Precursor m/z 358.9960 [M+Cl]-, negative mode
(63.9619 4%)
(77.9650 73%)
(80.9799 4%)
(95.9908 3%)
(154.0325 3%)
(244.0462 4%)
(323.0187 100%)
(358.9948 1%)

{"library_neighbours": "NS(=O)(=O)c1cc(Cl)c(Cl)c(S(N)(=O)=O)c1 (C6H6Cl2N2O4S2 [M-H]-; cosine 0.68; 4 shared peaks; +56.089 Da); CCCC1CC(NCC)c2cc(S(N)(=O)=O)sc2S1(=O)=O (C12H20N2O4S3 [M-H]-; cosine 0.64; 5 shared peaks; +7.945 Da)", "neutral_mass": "324.0272", "formula": "C10H16N2O4S3", "fragments": "323.0187 C10H15N2O4S3-; 244.0462 C10H14NO2S2-; 77.9650 NO2S-", "smiles": "CCNC1CC(C)S(=O)(=O)c2sc(S(N)(=O)=O)cc21", "name": "dorzolamide", "instrument": "Orbitrap ID-X", "collision_energy": "merged NCE 15/20/60"}
